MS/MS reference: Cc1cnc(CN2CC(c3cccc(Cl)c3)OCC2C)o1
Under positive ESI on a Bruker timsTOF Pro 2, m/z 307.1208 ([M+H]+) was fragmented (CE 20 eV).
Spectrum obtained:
S above 30% of base peak	224.084	307.121	159.056
M 5-30%	96.045	153.103	100.076	211.076
W below 5%	212.084	250.063
CCS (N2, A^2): 174.0
